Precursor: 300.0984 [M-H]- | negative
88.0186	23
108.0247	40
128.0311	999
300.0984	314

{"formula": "C13H17F2N3OS", "smiles": "Fc1cc(F)cc(NC(=S)NCCN2CCOCC2)c1", "instrument": "Orbitrap ID-X", "collision_energy": "merged NCE 20/30/60"}
